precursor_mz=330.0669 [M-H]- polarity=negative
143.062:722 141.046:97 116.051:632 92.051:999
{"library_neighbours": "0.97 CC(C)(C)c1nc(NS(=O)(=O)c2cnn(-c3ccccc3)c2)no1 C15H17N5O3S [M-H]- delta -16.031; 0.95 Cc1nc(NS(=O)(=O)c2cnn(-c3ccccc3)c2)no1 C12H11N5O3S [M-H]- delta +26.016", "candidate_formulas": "C14H10F5N3O (-0.7 ppm), C14H13N5O3S (+0.8 ppm), C10H17F3N3O2PS (+3.2 ppm), C13H16Cl2FN5 (-7.6 ppm); 75 CHNOPSFCl formulas within 10 ppm", "formula": "C14H13N5O3S", "smiles": "O=S(=O)(Nc1noc(C2CC2)n1)c1cnn(-c2ccccc2)c1", "name": "N-(5-cyclopropyl-1,2,4-oxadiazol-3-yl)-1-phenyl-1H-pyrazole-4-sulfonamide", "instrument": "Bruker timsTOF Pro 2", "collision_energy": "60 eV", "ccs": "180.2"}
